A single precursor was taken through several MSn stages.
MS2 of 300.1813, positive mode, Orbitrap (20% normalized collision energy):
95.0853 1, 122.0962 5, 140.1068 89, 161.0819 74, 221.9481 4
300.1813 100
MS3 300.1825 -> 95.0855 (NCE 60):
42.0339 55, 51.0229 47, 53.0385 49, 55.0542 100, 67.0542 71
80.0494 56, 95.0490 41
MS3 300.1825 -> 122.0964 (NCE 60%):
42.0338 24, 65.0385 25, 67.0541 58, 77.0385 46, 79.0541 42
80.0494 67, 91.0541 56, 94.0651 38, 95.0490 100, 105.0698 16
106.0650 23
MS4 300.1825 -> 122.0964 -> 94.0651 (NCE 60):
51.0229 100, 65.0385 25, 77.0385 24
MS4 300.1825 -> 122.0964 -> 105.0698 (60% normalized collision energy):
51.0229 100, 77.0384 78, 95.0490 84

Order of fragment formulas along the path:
C16H22N5O+ -(C9H11N5O)-> C7H11+
C16H22N5O+ -(C8H10N4O)-> C8H12N+ -(C2H4)-> C6H8N+
C16H22N5O+ -(C8H10N4O)-> C8H12N+ -(H3N)-> C8H9+
Ionization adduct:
[M+H]+
From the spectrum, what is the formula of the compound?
C16H21N5O
Which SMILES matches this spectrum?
O=C(CCC1CCNCC1)Nc1ccc(-c2ncn[nH]2)cc1
